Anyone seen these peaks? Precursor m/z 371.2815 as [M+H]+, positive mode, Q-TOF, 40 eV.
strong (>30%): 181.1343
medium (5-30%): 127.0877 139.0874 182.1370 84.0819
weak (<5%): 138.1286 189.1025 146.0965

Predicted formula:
C22H34N4O
Top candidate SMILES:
CN(c1ccccc1)C1CCN(C(=O)NC2CCN(CC3CC3)CC2)CC1
Name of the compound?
N-[1-(cyclopropylmethyl)piperidin-4-yl]-4-[methyl(phenyl)amino]piperidine-1-carboxamide
